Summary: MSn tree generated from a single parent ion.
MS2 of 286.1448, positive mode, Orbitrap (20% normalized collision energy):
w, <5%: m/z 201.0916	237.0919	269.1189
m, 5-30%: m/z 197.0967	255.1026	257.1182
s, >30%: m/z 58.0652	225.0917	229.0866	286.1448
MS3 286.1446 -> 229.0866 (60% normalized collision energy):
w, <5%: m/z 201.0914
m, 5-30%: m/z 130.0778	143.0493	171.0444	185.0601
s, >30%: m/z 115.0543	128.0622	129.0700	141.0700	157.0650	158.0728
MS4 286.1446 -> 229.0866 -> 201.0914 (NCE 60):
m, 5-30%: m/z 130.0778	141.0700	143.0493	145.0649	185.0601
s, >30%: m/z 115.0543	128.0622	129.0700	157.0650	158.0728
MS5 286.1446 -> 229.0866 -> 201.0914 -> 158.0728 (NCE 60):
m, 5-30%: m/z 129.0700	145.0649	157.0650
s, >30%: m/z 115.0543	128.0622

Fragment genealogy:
C17H20NO3+ -(C3H7N)-> C14H13O3+ -(CO)-> C13H13O2+ -(C2H3O)-> C11H10O+
Q: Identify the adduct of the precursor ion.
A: [M+H]+
Q: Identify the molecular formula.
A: C17H19NO3
Q: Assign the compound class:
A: Alkaloids and derivatives > Amaryllidaceae alkaloids > Galanthamine-type amaryllidaceae alkaloids
Q: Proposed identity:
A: Galanthaminone
Q: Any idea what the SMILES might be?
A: COc1ccc2c3c1OC1CC(=O)C=CC31CCN(C)C2
Q: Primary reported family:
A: Amaryllidaceae
